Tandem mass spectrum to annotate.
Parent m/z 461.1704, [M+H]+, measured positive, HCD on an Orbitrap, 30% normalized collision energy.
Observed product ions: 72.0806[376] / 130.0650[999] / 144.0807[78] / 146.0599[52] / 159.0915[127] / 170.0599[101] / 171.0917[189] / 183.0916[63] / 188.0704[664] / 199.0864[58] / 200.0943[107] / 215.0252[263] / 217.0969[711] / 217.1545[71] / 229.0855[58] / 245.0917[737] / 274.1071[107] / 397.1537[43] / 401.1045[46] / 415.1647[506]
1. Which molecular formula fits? C26H24N2O6
2. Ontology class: Organic acids and derivatives > Carboxylic acids and derivatives
3. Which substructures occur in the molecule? carboxylic acid, amide, benzene ring, indole
4. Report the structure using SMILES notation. O=C(COc1ccc2c3c(c(=O)oc2c1)CCCC3)NC(Cc1c[nH]c2ccccc12)C(=O)O
5. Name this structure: N-{[(6-oxo-7,8,9,10-tetrahydro-6H-benzo[c]chromen-3-yl)oxy]acetyl}-L-tryptophan
